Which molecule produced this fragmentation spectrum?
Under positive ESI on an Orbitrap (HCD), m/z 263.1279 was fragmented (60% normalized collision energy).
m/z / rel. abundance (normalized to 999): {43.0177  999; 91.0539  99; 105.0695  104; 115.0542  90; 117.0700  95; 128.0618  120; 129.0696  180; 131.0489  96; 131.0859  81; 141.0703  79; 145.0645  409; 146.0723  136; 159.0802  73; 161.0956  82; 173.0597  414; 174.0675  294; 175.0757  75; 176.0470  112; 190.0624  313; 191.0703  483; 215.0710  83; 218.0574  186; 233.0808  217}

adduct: [M+H]+
neutral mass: 262.1205
precursor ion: C15H19O4+
fragments: 191.0703 C11H11O3+, 190.0624 C11H10O3+, 173.0597 C11H9O2+, 145.0645 C10H9O+, 43.0177 C2H3O+
formula: C15H18O4
groups: lactone, ketone, alcohol
smiles: C=C1C(=O)OC2CC(C)C3=CC(=O)C(O)C3(C)CC12
name: 1-Dehydroperuvinine
reported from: Parthenium tomentosum
